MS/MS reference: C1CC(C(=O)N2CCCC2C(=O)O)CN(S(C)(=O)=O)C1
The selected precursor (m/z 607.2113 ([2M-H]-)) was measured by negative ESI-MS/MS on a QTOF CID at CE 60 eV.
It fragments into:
> 78.9836;35
> 114.0563;375 C5H8NO2-
> 120.0117;57 C3H6NO2S-
> 152.1078;432 C9H14NO-
> 225.1261;32 C11H17N2O3-
> 259.1108;90 C11H19N2O3S-
> 303.1015;999 C12H19N2O5S-
CCS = 228.5
